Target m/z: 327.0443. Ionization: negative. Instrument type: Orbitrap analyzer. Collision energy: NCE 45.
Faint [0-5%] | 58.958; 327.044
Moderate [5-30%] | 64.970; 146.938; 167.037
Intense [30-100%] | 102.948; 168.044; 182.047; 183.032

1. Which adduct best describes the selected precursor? [M-H]-
2. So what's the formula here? C16H12N2O4S
3. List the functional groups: lactam, sulfonamide, benzene ring, furan
4. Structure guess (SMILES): O=S(=O)(NCc1ccco1)c1ccc2c3c(cccc13)C(=O)N2
